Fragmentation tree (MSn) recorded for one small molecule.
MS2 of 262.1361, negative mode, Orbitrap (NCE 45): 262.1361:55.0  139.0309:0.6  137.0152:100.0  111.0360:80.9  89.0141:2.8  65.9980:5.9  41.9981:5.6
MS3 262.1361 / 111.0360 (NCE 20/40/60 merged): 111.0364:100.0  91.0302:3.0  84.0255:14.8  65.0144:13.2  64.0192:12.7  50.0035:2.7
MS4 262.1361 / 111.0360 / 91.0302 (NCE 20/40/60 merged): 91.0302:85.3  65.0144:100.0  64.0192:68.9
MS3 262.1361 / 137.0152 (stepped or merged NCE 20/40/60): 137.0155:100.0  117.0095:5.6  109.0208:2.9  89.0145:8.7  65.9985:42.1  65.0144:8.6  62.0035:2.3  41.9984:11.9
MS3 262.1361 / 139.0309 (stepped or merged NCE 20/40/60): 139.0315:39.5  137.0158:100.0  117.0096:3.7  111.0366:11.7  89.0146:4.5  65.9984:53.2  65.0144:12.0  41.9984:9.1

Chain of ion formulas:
C14H17FN3O-, minus C9H13NO gives C5H4FN2-, minus FH gives C5H3N2-
C14H17FN3O-, minus C8H15N gives C6H2FN2O-
C14H17FN3O-, minus C8H13N gives C6H4FN2O-
Which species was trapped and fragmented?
[M-H]-
What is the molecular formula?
C14H18FN3O
Can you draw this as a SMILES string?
O=C(Nc1ccc(F)nc1)N1CC2CCCC(C2)C1
Which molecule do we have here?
N-(6-fluoropyridin-3-yl)-3-azabicyclo[3.3.1]nonane-3-carboxamide
